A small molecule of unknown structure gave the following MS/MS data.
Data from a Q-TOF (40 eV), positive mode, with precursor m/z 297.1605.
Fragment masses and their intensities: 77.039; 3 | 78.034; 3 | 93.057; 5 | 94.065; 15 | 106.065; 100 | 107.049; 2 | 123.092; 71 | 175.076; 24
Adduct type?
[M+H]+
Determine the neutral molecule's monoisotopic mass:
296.1525
Write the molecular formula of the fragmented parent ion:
C18H21N2O2+
Fragment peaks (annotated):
175.076 C11H11O2+, 123.092 C7H11N2+, 106.065 C7H8N+
Fragment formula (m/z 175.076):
C11H11O2+
Anyone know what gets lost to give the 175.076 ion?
C7H10N2
Diagnostic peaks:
77.039 = phenyl
Which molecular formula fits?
C18H20N2O2
RDB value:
10
Detected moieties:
amide, phenol, benzene ring, pyridine
What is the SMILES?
O=C(NCCc1cccnc1)c1ccc2c(c1O)CCCC2
Can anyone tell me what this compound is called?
1-hydroxy-N-[2-(pyridin-3-yl)ethyl]-5,6,7,8-tetrahydronaphthalene-2-carboxamide
